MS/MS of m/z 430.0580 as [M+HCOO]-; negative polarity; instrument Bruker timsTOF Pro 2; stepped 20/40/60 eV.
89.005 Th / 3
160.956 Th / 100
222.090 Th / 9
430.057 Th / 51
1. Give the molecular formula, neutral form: C16H17Cl2N3O4
2. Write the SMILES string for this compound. CCc1nnc(C2CC(O)CN2C(=O)COc2cc(Cl)cc(Cl)c2)o1
